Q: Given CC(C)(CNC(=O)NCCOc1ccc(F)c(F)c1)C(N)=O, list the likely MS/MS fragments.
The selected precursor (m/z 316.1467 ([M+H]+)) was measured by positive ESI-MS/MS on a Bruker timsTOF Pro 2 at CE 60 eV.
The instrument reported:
100.076 100 C5H10NO+
72.081 76 C4H10N+
127.036 67 C7H5F2+
109.045 47 C7H6F+
98.060 24 C5H8NO+
141.103 19 C7H13N2O+
83.029 16 C5H4F+
137.040 15 C8H6FO+
Ion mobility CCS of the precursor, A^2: 171.2
